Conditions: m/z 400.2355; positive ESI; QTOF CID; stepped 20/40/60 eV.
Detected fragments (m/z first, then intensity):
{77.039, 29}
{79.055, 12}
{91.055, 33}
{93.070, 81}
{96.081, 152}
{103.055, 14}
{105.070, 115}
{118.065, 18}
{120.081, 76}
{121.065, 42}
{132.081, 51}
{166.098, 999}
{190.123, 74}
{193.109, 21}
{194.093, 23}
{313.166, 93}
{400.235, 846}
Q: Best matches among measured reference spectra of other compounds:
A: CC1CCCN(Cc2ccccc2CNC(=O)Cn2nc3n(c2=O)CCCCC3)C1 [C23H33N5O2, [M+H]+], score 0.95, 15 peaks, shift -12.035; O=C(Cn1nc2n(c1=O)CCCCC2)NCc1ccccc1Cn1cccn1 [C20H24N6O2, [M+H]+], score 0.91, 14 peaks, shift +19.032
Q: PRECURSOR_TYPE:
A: [M+H]+
Q: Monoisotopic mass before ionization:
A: 399.2270
Q: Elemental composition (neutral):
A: C21H29N5O3
Q: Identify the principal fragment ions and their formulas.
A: 313.166 C17H21N4O2+; 166.098 C8H12N3O+; 105.070 C8H9+
Q: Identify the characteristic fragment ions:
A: 91.055 = benzyl/tropylium, 77.039 = phenyl
Q: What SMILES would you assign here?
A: O=C(Cn1nc2n(c1=O)CCCCC2)NCc1ccccc1CN1CCOCC1
